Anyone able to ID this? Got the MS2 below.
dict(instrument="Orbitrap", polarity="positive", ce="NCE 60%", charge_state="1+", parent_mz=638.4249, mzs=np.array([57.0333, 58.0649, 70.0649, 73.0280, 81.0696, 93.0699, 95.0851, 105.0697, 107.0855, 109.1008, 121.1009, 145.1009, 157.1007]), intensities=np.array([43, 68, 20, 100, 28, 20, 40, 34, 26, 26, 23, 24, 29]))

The [M+NH4]+ assignment implies a neutral mass of 638.4249 - 18.0338 = 620.3911 Da.
5 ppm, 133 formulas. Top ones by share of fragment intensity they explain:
C36H57FO5S 0.0 ppm, 100%
C32H48N10O3 0.0 ppm, 100%
C34H51F3N4O3 -0.4 ppm, 100%
C32H56N6O2S2 +0.7 ppm, 100%
C35H56O9 -2.2 ppm, 100%
Tie-break: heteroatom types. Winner C35H56O9 (-2.2 ppm, RDBE 8); runner-up C32H48N10O3 needs more element kinds.
Given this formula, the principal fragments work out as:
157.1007 C12H13+, loss of C23H47NO9
145.1009 C11H13+, loss of C24H47NO9
109.1008 C8H13+, loss of C27H47NO9
107.0855 C8H11+, loss of C27H49NO9
105.0697 C8H9+, loss of C27H51NO9
95.0851 C7H11+, loss of C28H49NO9
81.0696 C6H9+, loss of C29H51NO9
73.0280 C3H5O2+, loss of C32H55NO7
57.0333 C3H5O+, loss of C32H55NO8
Parts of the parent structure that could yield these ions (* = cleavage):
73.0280 *CC(O)C(*)O
57.0333 *C(C)(C)O
This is Cimigenol 3-O-beta-D-xylopyranoside (C35H56O9): CC1(C)C(OC2OCC(O)C(O)C2O)CCC23CC24CCC2(C)C5C(C)CC6OC5(OC6C(C)(C)O)C(O)C2(C)C4CCC13
Why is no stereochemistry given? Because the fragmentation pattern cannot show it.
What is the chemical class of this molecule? Steroidal glycosides
Taxonomic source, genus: Actaea
